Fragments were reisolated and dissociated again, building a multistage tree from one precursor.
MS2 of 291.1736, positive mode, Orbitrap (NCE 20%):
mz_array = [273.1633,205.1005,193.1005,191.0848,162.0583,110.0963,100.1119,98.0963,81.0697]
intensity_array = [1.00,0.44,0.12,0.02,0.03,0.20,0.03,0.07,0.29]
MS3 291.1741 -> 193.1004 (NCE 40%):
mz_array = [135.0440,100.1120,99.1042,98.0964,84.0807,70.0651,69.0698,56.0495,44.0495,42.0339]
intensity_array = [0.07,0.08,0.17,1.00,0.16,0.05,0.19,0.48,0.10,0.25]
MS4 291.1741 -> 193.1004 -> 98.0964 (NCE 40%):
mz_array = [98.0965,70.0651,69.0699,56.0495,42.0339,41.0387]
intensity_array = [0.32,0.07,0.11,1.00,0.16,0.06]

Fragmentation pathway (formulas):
C13H27N2O3S+ -(C6H10O)-> C7H17N2O2S+ -(CH5NO2S)-> C6H12N+
1. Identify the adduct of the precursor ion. [M+H]+
2. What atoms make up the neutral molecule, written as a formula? C13H26N2O3S
3. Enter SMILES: CC1CCN(S(=O)(=O)N(C)CC2(O)CCCC2)CC1
